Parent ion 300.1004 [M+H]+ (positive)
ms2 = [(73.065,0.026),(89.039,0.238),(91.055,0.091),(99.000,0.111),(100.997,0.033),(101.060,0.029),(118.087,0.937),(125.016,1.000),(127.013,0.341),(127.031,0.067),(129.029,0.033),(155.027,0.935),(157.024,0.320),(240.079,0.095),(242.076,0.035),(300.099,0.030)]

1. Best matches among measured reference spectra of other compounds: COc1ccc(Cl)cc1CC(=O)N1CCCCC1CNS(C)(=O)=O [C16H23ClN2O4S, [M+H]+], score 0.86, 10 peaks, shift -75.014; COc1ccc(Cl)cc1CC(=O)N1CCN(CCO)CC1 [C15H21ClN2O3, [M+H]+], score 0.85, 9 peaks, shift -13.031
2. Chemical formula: C14H18ClNO4
3. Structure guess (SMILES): c1(CC(=O)NC(C)(C)C(=O)OC)cc(Cl)ccc1OC
4. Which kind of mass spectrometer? Bruker timsTOF Pro 2
5. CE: stepped 20/40/60 eV
6. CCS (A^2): 168.5
